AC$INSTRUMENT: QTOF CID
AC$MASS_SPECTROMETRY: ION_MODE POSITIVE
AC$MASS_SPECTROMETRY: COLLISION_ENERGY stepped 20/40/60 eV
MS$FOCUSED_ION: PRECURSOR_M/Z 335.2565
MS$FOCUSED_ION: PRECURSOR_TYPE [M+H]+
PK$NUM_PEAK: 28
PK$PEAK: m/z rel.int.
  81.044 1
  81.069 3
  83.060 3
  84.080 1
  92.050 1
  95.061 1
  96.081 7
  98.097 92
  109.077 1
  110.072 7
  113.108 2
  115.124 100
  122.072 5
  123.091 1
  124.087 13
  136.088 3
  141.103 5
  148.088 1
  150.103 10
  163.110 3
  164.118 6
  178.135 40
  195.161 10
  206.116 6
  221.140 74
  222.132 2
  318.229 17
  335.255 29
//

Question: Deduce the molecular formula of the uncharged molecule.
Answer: C17H30N6O
Question: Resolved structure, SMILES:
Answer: Cc1cc(N2CCCC(NC(=O)N3CCCCC3CN)C2)n(C)n1
